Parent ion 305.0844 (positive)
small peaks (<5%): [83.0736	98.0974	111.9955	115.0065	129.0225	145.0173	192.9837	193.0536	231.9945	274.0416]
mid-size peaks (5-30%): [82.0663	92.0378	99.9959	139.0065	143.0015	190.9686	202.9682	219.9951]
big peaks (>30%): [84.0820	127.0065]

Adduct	[M+H]+
Formula	C11H17ClN4O2S
Fragments	219.9951 C6H7ClN3O2S+; 190.9686 C5H4ClN2O2S+; 127.0065 C5H4ClN2+; 84.0820 C5H10N+; 82.0663 C5H8N+
Diagnostic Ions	84.0820 = tetrahydropyridinium (piperidine type)
Smiles	CNC1CCCN(S(=O)(=O)c2cc(Cl)cnc2N)C1
Instrument	Bruker timsTOF Pro 2
Collision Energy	40 eV
Ccs	166.7
